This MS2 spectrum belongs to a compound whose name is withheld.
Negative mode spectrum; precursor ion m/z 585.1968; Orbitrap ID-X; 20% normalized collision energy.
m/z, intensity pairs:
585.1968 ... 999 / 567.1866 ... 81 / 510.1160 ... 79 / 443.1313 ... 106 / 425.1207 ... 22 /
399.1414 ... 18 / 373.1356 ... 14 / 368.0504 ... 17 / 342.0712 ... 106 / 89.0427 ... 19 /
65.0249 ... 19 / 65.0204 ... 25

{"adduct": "[M-H]-", "formula": "C34H35ClN2O3S", "name": "Quiflapon", "smiles": "CC(C)(C)Sc1c(CC(C)(C)C(=O)O)n(Cc2ccc(Cl)cc2)c2ccc(OCc3ccc4ccccc4n3)cc12"}
